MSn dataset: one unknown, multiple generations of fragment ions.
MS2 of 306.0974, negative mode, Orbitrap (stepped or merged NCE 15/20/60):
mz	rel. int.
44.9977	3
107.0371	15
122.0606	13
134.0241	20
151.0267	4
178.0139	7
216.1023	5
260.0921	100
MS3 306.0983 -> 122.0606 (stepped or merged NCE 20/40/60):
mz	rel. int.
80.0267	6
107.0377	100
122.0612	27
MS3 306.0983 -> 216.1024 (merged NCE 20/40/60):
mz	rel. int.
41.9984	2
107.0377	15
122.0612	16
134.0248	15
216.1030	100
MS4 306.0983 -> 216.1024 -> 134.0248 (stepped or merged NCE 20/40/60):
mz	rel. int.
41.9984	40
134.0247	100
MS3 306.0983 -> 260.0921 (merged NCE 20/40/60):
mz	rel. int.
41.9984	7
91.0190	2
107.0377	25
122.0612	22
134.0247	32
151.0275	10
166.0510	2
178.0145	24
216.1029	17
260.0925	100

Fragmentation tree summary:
C15H16NO6- -(C8H8O5)-> C7H8NO-
C15H16NO6- -(C2H2O4)-> C13H14NO2- -(C6H10)-> C7H4NO2-
C15H16NO6- -(CH2O2)-> C14H14NO4-
adduct	[M+HCOO]-
formula	C14H15NO4
smiles	COc1cc(NC(=O)C2CC=CC2)ccc1C(=O)O
name	4-(cyclopent-3-ene-1-amido)-2-methoxybenzoic acid
